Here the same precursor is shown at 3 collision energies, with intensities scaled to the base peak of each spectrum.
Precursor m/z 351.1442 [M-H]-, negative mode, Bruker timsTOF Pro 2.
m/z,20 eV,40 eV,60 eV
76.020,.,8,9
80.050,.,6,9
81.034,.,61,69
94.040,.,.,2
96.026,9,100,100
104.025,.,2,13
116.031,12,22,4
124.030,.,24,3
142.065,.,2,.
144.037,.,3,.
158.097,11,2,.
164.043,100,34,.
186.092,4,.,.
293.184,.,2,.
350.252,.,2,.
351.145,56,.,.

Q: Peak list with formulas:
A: 164.043 C5H5F3N3-, 158.097 C11H12N-, 124.030 C5H3FN3-, 116.031 C5H4F2N-, 104.025 C5H2N3-
Q: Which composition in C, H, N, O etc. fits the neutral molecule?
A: C17H19F3N4O
Q: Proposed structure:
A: CC1(C)CC(NC(=O)Nc2ccn(CC(F)(F)F)n2)c2ccccc21
